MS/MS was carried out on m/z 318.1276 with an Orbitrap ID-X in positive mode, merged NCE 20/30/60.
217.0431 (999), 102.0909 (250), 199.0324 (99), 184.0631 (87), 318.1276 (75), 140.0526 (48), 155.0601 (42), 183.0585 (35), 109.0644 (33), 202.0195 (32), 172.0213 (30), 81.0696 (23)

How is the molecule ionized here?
[M+H]+
Neutral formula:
C16H19N3O2S
Interpreted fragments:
217.0431 C11H9N2OS+, 202.0195 C10H6N2OS+, 199.0324 C11H7N2S+, 184.0631 C11H8N2O+, 172.0213 C10H6NS+, 102.0909 C5H12NO+
Top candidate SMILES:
Cc1ccc(-c2ncccc2NC(=O)N2CCCC2CO)s1
